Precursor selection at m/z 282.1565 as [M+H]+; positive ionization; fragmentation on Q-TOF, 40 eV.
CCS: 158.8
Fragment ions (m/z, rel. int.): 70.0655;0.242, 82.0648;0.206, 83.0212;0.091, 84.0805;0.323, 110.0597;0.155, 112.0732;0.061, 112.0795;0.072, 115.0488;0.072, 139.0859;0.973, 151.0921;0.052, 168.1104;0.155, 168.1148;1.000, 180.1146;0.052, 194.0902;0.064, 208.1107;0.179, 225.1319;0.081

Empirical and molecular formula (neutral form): C12H19N5O3
Suggested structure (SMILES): n1c(C)noc1C1CCCN(C(=O)CNC(=O)NC)C1
